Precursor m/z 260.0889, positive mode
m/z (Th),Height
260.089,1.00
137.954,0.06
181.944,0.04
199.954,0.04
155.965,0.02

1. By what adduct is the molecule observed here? [M+Na]+
2. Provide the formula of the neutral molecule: C12H15NO4
3. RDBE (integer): 6
4. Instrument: Orbitrap ID-X
5. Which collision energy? NCE 20%
